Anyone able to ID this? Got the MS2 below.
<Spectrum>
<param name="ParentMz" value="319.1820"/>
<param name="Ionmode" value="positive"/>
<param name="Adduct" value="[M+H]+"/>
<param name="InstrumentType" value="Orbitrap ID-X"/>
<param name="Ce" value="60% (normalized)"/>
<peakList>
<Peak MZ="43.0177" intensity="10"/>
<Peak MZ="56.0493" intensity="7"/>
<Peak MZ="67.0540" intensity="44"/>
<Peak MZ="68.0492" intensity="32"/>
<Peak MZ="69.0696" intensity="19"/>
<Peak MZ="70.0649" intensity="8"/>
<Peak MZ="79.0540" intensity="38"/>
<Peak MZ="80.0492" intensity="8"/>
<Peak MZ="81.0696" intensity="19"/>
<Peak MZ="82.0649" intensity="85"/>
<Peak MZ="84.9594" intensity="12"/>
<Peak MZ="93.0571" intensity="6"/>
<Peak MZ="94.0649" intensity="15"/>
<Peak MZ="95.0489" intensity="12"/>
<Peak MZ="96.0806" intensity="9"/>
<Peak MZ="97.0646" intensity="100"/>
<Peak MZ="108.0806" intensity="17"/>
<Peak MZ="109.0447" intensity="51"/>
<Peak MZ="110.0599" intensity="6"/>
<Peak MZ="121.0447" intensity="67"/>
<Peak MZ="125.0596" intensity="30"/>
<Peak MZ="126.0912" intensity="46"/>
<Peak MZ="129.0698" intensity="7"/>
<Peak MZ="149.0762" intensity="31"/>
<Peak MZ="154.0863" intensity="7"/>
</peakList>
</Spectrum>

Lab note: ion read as [M+H]+, so M = 319.1820 - 1.0073 = 318.1747 Da.
5 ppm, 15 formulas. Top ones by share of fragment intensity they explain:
C11H23FN8S -1.0 ppm, 67%
C18H23FN2O2 +1.2 ppm, 98%
C15H24F2N2O3 -2.4 ppm, 83%
C13H24ClFN6 +3.8 ppm, 52%
C21H22N2O +4.7 ppm, 71%
Formula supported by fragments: C18H23FN2O2, +1.2 ppm, RDBE 8.
Main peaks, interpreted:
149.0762 C10H10F+, loss of C8H14N2O2
126.0912 C7H12NO+, loss of C11H12FNO
121.0447 C8H6F+, loss of C10H18N2O2
109.0447 C7H6F+, loss of C11H18N2O2; fluorobenzyl
97.0646 C6H9O+, loss of C12H15FN2O
82.0649 C5H8N+, loss of C13H16FNO2
79.0540 C6H7+, loss of C12H17FN2O2
68.0492 C4H6N+, loss of C14H18FNO2
67.0540 C5H7+, loss of C13H17FN2O2
Candidate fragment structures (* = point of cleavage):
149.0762 *CC1(c2ccc(F)cc2)CC1
126.0912 *C12CNCC1CCOC2
79.0540 *c1ccc(*)cc1
68.0492 *NCC1(*)CC1
What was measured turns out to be C1(CNC(=O)C23CNCC2CCOC3)(c2ccc(F)cc2)CC1, i.e. C18H23FN2O2.
